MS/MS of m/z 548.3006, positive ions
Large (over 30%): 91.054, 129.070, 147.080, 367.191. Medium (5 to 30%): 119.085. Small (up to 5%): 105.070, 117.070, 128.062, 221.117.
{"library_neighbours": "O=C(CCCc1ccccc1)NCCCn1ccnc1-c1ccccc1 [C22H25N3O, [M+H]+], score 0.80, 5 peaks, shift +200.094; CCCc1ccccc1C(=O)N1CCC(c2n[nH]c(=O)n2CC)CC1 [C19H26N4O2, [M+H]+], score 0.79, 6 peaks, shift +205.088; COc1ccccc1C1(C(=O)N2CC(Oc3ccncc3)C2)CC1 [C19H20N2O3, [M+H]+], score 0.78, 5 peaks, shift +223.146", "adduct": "[M+NH4]+", "candidate_formulas": "C33H38O6 (-0.1 ppm), C23H45ClFN2O6P (-3.8 ppm), C30H43Cl2F3 (-4.9 ppm); 139 CHNOPSFCl formulas within 5 ppm", "formula": "C33H38O6", "fragments": "147.080 C10H11O+, 129.070 C10H9+, 91.054 C7H7+", "diagnostic_ions": "91.054 = benzyl/tropylium", "smiles": "O=C(CCCc1ccccc1)OCC(COC(=O)CCCc1ccccc1)OC(=O)CCCc1ccccc1", "name": "Glycerol phenylbutyrate", "instrument": "Orbitrap ID-X", "collision_energy": "stepped or merged NCE 15/20/60"}
